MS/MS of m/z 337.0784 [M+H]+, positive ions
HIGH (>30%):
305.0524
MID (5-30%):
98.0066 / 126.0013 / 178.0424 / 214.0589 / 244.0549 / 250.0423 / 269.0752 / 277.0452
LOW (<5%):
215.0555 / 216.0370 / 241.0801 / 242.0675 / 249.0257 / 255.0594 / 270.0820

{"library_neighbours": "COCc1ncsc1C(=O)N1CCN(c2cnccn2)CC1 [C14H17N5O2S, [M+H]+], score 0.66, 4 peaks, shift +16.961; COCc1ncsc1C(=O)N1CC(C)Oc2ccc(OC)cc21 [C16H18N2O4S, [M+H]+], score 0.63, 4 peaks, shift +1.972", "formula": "C16H17ClN2O2S", "rdbe": "9", "groups": "amide; methoxy; benzene ring; thiazole; aryl chloride", "smiles": "COCc1ncsc1C(=O)N1CCCc2cc(Cl)cc(C)c21", "instrument": "Bruker timsTOF Pro 2", "collision_energy": "stepped 20/40/60 eV"}
